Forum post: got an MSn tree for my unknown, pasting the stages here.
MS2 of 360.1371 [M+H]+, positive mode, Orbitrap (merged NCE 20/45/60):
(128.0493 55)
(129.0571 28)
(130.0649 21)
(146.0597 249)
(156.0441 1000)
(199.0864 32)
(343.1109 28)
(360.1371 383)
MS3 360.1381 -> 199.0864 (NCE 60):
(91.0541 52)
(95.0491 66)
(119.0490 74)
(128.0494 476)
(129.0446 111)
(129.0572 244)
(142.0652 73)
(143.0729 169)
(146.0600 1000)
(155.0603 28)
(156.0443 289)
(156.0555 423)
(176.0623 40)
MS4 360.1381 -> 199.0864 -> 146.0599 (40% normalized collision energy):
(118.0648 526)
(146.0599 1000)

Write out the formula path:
C18H22N3O3S+ -(C6H11NO2S)-> C12H11N2O+ -(C3H3N)-> C9H8NO+
Which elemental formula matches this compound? C18H21N3O3S
Best-matching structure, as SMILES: N=S1(=O)CCC2(CC1)CN(C(=O)c1ccc3ccncc3c1)CCO2
